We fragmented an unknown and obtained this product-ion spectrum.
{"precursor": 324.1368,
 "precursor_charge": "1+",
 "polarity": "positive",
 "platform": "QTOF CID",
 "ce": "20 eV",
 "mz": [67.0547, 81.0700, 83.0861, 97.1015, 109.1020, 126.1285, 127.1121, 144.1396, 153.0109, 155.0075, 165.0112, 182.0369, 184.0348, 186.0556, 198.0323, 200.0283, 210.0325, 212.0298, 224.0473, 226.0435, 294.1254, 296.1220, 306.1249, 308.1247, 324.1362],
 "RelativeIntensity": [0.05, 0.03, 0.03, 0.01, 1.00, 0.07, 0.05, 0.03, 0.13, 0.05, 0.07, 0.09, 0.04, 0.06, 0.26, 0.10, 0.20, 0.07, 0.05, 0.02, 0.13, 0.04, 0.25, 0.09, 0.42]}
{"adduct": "[M+H]+", "formula": "C17H22ClNO3", "smiles": "CC1CC(CCNC(=O)C2COc3ccc(Cl)cc32)CCO1"}
